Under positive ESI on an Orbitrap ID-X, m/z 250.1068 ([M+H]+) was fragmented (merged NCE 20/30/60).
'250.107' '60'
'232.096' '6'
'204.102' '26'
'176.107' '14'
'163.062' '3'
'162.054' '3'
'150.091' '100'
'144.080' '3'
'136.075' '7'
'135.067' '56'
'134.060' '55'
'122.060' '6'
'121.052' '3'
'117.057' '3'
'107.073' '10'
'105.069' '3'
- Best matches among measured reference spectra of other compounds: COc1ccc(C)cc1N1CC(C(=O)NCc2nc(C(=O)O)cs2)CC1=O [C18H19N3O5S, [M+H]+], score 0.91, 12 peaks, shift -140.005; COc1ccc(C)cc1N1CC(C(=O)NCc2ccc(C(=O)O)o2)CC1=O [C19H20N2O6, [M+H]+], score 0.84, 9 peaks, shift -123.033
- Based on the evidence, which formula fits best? C13H15NO4
- Which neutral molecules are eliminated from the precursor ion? CH2O2 (formic acid (or H2O + CO)) to 204.102
- Report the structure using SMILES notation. COc1ccc(C)cc1N1CC(C(=O)O)CC1=O
